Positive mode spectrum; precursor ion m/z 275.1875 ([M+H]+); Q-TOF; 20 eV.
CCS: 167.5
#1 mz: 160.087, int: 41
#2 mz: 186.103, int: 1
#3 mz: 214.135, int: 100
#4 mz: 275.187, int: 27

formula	C15H22N4O
smiles	Cc1cc(N2CCC(NCCO)CC2)c(C#N)c(C)n1
